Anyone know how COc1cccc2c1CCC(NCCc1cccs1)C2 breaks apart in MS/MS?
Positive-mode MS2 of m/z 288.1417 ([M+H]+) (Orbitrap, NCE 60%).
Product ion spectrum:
43.018,37;
55.054,56 <C4H7+>;
67.054,47 <C5H7+>;
91.054,640 <C7H7+>;
105.070,186 <C8H9+>;
107.049,209 <C7H7O+>;
111.026,420 <C6H7S+>;
116.062,38 <C9H8+>;
119.049,234 <C8H7O+>;
121.065,275 <C8H9O+>;
128.062,59 <C10H8+>;
129.070,112 <C10H9+>;
130.077,67 <C10H10+>;
131.049,88 <C9H7O+>;
131.085,85 <C10H11+>;
133.064,59 <C9H9O+>;
145.065,42 <C10H9O+>;
146.072,576 <C10H10O+>;
159.080,49 <C11H11O+>;
161.096,1000 <C11H13O+>
